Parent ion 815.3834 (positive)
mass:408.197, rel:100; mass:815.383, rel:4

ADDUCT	[2M+H]+
NEUTRAL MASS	407.1879
FORMULA	C20H29N3O4S
INSTRUMENT	Bruker timsTOF Pro 2
COLLISION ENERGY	20 eV
CCS	280.9
